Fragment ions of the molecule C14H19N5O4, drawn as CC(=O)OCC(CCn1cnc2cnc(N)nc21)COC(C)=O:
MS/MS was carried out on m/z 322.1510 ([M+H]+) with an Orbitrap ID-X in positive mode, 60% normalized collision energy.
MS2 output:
{43.0177, 23} [C2H3O+] {57.0697, 5} [C4H9+] {67.0540, 17} [C5H7+] {85.0645, 7} [C5H9O+] {109.0506, 5} {136.0616, 100} [C5H6N5+] {148.0617, 12} [C6H6N5+] {186.0776, 4} [C9H8N5+] {187.0853, 4} [C9H9N5+] {202.1089, 9} [C10H12N5+]
